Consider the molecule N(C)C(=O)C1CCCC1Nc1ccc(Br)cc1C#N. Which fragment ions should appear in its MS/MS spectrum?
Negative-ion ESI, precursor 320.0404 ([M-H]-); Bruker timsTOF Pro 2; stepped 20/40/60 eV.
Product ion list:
**intense (above 30% of base peak)** 78.9197 [Br-] / 194.9569 [C7H4BrN2-] / 320.0409 [C14H15BrN3O-]
**moderate (5-30%)** 234.9882 [C10H8BrN2-] / 246.9882 [C11H8BrN2-]
**faint (below 5%)** 245.9914 [C12H9BrN-] / 263.0199 [C12H12BrN2-]
Ion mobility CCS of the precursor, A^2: 165.3
